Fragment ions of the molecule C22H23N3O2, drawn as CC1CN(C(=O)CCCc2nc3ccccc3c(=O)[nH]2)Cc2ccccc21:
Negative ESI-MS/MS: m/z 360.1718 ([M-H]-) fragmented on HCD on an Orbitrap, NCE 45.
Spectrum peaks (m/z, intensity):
MODERATE [5-30%] at m/z 213.0665 [C12H9N2O2-] 171.0560 [C10H7N2O-].
MAJOR [above 30% of base peak] at m/z 159.0559 [C9H7N2O-].
